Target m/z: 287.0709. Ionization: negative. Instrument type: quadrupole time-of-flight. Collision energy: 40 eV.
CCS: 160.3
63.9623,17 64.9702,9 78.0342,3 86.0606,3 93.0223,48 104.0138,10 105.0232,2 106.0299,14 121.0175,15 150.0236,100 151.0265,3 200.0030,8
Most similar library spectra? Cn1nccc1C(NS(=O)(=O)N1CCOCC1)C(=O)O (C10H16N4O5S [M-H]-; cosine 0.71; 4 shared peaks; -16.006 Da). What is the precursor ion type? [M-H]-. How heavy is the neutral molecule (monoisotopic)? 288.0780. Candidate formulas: C11H16N2O5S (+0.6 ppm), C12H12N6OS (-4.0 ppm), C8H14F2N2O7 (+4.4 ppm), C13H18Cl2N2O (-5.0 ppm), C15H8N6O (+7.7 ppm); 53 CHNOPSFCl formulas within 10 ppm. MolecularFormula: C11H16N2O5S. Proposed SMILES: COc1cccc(NS(=O)(=O)N2CCOCC2)c1O.
